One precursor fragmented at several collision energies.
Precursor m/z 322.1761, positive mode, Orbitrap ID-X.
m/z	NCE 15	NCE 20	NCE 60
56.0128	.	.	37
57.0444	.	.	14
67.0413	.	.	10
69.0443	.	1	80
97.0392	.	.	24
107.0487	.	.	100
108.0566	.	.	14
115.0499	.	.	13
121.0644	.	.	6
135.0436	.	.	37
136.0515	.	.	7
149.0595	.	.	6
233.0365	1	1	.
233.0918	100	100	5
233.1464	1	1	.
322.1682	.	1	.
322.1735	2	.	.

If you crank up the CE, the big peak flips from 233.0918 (C12H13N2O3+) to 107.0487 (C7H7O+).
Give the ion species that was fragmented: [M+H]+. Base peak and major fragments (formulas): 233.0918 C12H13N2O3+; 135.0436 C8H7O2+; 115.0499 C4H7N2O2+; 107.0487 C7H7O+; 97.0392 C4H5N2O+; 69.0443 C3H5N2+; 57.0444 C2H5N2+. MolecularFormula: C16H23N3O4. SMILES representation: COc1cc(CNC(C)(C)CO)ccc1OCc1nc(C)no1.
